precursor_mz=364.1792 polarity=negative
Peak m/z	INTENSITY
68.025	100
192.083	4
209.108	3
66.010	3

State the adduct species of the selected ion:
[M+HCOO]-
Which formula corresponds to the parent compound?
C16H22FN5O
Can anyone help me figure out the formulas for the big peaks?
192.083 C11H11FNO-, 68.025 C2H2N3-
Canonical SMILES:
CC(Cn1cncn1)NC(=O)NCC(C)(C)c1ccc(F)cc1
Instrument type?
Bruker timsTOF Pro 2
Energy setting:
40 eV
CCS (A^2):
186.1
